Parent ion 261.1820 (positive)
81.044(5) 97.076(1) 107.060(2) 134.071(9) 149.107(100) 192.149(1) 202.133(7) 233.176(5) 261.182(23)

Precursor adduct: [M+H]+. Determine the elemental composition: C13H20N6. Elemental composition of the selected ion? C13H21N6+. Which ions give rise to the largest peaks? 149.107 C9H13N2+, 81.044 C4H5N2+. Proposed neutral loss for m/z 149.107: C4H8N4. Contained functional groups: secondary amine; pyrazole. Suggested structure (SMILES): CNCc1cn(Cc2ccn(C3CCCC3)n2)nn1. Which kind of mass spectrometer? Orbitrap ID-X. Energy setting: NCE 15.
